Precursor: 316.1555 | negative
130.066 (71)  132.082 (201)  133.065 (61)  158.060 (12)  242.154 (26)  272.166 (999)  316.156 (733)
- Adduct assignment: [M-H]-
- Exact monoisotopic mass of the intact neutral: 317.1627
- Formula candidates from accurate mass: C18H23NO4 (+0.2 ppm), C16H28FNS2 (-6.1 ppm), C12H25F2NO6 (-7.0 ppm), C10H24FN3O7 (+9.3 ppm); 26 CHNOPSFCl formulas within 10 ppm
- What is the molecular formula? C18H23NO4
- Can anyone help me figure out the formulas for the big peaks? 272.166 C17H22NO2-; 133.065 C9H9O-; 132.082 C9H10N-; 130.066 C9H8N-
- Common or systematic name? 2-(2-ethyloxane-3-carbonyl)-1,2,3,4-tetrahydroisoquinoline-5-carboxylic acid
- Best-matching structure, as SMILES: CCC1OCCCC1C(=O)N1CCc2c(cccc2C(=O)O)C1
- MS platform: Bruker timsTOF Pro 2
- Which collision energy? stepped 20/40/60 eV
- Collision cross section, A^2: 197.2
